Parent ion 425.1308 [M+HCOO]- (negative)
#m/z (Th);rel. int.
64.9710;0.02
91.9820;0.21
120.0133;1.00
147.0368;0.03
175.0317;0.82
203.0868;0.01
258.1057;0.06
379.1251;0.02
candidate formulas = C11H21ClN8O5 (+0.7 ppm), C17H21FN4O3S (+2.0 ppm), C20H20N4O2S (+5.0 ppm), C15H20F4N4OS (+8.4 ppm); 131 CHNOPSFCl formulas within 10 ppm
formula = C17H21FN4O3S
groups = nitrile, sulfonamide, urea, benzene ring, piperidine, aryl fluoride
smiles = N#Cc1ccc(CNC(=O)N2CCCC(N3CCCS3(=O)=O)C2)cc1F
name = N-[(4-cyano-3-fluorophenyl)methyl]-3-(1,1-dioxo-1lambda6,2-thiazolidin-2-yl)piperidine-1-carboxamide
instrument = Bruker timsTOF Pro 2
collision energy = 40 eV
ccs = 195.0
